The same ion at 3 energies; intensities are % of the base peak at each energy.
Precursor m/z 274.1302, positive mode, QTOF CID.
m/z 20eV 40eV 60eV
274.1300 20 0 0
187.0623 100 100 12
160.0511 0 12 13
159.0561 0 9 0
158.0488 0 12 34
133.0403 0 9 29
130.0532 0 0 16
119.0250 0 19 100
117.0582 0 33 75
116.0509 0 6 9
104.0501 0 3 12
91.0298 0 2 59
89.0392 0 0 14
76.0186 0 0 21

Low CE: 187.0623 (C9H7N4O+) most intense. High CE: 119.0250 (C6H3N2O+) most intense.
adduct: [M+H]+
fragments: 187.0623 C9H7N4O+; 160.0511 C8H6N3O+; 133.0403 C7H5N2O+; 119.0250 C6H3N2O+; 91.0298 C5H3N2+; 76.0186 C5H2N+
formula: C13H15N5O2
smiles: O=C(Nc1ccc(-n2cccn2)nc1)N1CCOCC1
name: N-[6-(1H-pyrazol-1-yl)pyridin-3-yl]morpholine-4-carboxamide
